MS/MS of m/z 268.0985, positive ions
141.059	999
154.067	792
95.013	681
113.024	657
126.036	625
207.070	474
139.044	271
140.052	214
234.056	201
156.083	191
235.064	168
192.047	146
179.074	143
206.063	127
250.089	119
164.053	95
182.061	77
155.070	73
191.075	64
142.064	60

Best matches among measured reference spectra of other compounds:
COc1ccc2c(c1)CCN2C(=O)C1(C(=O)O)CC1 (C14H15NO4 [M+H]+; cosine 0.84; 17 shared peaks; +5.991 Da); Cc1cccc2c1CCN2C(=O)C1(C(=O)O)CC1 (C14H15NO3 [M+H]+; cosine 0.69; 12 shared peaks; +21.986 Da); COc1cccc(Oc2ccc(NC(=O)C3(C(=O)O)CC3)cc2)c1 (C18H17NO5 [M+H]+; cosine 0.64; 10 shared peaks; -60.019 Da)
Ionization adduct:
[M+H]+
So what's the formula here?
C13H14FNO4
Functional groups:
carboxylic acid, amide, methoxy, benzene ring, aryl fluoride
Canonical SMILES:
COc1ccc(N(C)C(=O)C2(C(=O)O)CC2)cc1F
Which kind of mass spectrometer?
Bruker timsTOF Pro 2
Energy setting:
40 eV
Collision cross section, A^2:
154.2
